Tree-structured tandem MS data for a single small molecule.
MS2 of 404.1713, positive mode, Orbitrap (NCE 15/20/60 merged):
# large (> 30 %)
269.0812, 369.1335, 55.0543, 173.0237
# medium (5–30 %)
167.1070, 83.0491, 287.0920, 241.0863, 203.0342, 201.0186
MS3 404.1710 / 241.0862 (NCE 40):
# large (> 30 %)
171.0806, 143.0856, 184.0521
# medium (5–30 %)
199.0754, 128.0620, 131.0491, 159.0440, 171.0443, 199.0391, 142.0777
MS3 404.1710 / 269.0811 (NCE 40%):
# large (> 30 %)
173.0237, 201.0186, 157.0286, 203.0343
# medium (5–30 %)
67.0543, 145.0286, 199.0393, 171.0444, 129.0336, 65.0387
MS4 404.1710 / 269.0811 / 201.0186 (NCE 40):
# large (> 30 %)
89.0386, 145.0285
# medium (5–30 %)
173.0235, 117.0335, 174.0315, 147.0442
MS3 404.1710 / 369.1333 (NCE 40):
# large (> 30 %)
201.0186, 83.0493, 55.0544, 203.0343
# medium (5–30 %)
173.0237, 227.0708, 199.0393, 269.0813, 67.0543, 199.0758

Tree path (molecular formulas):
C21H26NO7+, minus C6H13NO4 gives C15H13O3+
C21H26NO7+, minus C5H13NO3 gives C16H13O4+, minus C5H8 gives C11H5O4+
C21H26NO7+, minus H5NO gives C21H21O6+
Adduct: [M+NH4]+
Formula: C21H22O7
Class: Furanocoumarins
Smiles: CC=C(C)C(=O)OC(COc1c2occc2cc2ccc(=O)oc12)C(C)(C)O
Name: Tomasin
